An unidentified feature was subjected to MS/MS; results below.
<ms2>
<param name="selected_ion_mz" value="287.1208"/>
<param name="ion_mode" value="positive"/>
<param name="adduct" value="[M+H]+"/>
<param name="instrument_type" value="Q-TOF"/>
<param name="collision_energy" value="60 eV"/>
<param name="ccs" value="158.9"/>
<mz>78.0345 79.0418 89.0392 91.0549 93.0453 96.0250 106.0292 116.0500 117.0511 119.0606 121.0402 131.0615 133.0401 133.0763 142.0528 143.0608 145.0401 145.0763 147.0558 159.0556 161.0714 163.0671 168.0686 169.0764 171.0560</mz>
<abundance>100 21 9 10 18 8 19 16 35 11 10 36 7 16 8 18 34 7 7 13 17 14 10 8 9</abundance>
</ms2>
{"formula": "C13H16F2N2O3", "smiles": "CC1CN(c2ncccc2C(=O)O)CC(C)(C(F)F)O1"}
